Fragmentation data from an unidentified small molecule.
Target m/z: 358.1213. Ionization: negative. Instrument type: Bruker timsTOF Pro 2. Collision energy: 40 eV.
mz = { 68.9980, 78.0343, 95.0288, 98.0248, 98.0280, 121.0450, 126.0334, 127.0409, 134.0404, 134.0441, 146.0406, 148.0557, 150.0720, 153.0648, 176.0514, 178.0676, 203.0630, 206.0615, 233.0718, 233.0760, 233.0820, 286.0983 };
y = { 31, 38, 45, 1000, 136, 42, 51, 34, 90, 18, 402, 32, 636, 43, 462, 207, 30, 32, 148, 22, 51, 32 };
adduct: [M-H]-
formula: C18H18FN3O4
groups: amide, lactam, alcohol, benzene ring, aryl fluoride
smiles: O=C(C1CCN(c2ccc(F)cc2)C1=O)N1CC(c2cc(CO)on2)C1
